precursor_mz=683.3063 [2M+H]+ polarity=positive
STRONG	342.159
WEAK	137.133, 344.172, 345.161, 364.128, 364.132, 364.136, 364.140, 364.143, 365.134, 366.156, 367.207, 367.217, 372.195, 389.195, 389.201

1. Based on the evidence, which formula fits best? C17H19N5O3
2. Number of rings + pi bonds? 11
3. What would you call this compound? 1-(4-methoxyphenyl)-4-{4H,5H,6H,7H-[1,2,4]triazolo[1,5-a]pyrimidine-4-carbonyl}pyrrolidin-2-one
4. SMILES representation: COc1ccc(N2CC(C(=O)N3CCCn4ncnc43)CC2=O)cc1
5. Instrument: Bruker timsTOF Pro 2
6. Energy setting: 20 eV
7. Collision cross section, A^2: 267.4
